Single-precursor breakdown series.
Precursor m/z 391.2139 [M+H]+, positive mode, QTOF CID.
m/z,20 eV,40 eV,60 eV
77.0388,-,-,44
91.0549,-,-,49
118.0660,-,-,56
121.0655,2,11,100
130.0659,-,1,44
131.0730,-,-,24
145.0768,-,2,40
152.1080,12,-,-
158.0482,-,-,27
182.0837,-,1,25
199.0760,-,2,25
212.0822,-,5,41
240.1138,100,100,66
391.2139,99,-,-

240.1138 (C14H14N3O+) rules the low-energy spectrum, and 121.0655 (C8H9O+) rules the high-energy one.
1. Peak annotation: 240.1138 C14H14N3O+; 212.0822 C12H10N3O+; 182.0837 C12H10N2+; 158.0482 C9H6N2O+; 152.1080 C9H14NO+; 145.0768 C9H9N2+; 131.0730 C9H9N+; 130.0659 C9H8N+
2. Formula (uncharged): C23H26N4O2
3. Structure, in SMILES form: COc1cccc(CN(C)C(=O)Nc2c(C)c(C3CC3)nn2-c2ccccc2)c1
4. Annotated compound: 3-(3-cyclopropyl-4-methyl-1-phenyl-1H-pyrazol-5-yl)-1-[(3-methoxyphenyl)methyl]-1-methylurea
